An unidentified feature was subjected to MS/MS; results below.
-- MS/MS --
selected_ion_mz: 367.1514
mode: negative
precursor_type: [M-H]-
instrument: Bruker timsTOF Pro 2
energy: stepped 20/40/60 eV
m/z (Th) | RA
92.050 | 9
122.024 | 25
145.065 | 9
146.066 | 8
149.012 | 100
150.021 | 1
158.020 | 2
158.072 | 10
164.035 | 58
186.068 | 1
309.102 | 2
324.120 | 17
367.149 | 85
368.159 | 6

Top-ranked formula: C18H20N6O3
Structural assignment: COc1ccc(NC(=O)CNc2cccc(-n3nnnc3C)c2)cc1OC
